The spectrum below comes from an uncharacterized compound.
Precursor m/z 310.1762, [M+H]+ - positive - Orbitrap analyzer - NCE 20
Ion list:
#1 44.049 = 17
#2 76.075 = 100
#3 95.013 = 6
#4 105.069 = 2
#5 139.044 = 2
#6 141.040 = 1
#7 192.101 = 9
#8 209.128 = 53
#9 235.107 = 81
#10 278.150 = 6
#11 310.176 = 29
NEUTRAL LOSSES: CH4O (methanol) to 278.150
FORMULA: C15H23N3O4
SMILES: COCCNC(=O)NCC1CCN(C(=O)c2ccoc2)CC1
